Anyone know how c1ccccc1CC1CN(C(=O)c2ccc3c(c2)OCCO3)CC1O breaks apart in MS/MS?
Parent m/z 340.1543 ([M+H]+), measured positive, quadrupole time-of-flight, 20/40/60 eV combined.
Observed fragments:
340.1551 / 76
322.1439 / 2
163.0394 / 100
143.0860 / 5
135.0445 / 23
128.0623 / 7
107.0132 / 23
91.0545 / 12
79.0543 / 4
77.0385 / 3
